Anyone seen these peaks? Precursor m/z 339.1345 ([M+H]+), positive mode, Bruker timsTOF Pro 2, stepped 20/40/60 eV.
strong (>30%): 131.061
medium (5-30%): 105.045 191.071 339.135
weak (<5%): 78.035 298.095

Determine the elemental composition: C19H18N2O4
Proposed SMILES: C=CCOc1ccc(C(=O)OCc2cn3ccccc3n2)cc1OC
